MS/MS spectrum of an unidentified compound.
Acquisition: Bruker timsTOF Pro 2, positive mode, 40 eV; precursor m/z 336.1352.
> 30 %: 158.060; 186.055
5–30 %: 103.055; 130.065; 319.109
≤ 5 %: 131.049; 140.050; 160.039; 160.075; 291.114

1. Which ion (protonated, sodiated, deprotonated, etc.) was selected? [M+H]+
2. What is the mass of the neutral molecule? 335.1270
3. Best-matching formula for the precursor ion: C19H18N3O3+
4. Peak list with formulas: 186.055 C11H8NO2+, 158.060 C10H8NO+, 130.065 C9H8N+
5. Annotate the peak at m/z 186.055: C11H8NO2+
6. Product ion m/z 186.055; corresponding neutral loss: C8H10N2O
7. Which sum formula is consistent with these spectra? C19H17N3O3
8. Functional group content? amide; benzene ring; pyridine; furan
9. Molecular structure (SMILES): Cc1nc(-c2ccco2)ccc1C(=O)Nc1cccc(C(N)=O)c1C
10. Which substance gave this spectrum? N-(3-carbamoyl-2-methylphenyl)-6-(furan-2-yl)-2-methylpyridine-3-carboxamide
